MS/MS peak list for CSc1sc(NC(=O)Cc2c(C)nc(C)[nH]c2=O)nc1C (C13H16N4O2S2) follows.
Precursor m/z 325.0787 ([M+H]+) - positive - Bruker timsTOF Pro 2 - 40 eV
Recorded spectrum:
165.0661: 17 C8H9N2O2+, 161.0203: 56 C5H9N2S2+, 145.9969: 36 C4H6N2S2+, 143.9932: 6 C5H6NS2+, 137.0711: 100 C7H9N2O+, 118.9974: 4, 113.0175: 4 C4H5N2S+, 96.0451: 36
